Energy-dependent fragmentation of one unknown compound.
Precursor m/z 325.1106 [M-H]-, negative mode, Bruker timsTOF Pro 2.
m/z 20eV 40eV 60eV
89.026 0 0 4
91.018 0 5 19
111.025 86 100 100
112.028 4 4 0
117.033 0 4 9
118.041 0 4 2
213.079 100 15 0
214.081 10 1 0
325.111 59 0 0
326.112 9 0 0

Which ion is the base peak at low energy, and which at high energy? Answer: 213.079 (C11H9N4O-) and 111.025 (C6H4FO-), respectively.
1. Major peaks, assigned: 213.079 C11H9N4O-, 111.025 C6H4FO-, 91.018 C6H3O-
2. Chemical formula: C17H15FN4O2
3. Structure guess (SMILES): O=C(c1cccc2nn[nH]c12)N1CCC(Oc2cccc(F)c2)C1
